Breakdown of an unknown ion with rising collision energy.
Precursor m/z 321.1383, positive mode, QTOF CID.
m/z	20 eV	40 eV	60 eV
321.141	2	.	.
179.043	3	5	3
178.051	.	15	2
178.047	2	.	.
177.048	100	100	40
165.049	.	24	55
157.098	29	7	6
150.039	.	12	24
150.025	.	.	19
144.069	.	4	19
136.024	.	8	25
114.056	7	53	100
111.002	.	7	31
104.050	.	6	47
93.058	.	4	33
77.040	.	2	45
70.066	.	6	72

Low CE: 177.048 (C9H9N2S+) most intense. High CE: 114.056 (C5H8NO2+) most intense.
1. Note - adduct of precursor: [M+H]+
2. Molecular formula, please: C15H20N4O2S
3. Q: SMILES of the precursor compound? CN(CCN1CCOC1=O)Cc1c(C2CC2)nc2sccn12
4. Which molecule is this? 3-{2-[({6-cyclopropylimidazo[2,1-b][1,3]thiazol-5-yl}methyl)(methyl)amino]ethyl}-1,3-oxazolidin-2-one
